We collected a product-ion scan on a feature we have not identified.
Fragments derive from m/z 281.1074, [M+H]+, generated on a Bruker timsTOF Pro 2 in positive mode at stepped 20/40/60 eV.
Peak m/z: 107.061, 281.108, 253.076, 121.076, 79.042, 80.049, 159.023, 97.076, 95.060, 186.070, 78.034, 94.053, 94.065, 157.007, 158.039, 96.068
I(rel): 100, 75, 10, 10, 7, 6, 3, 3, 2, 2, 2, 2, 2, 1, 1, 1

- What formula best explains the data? C12H16N4O2S
- Structure, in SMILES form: CCN(c1ccncc1)S(=O)(=O)c1cn(C)c(C)n1
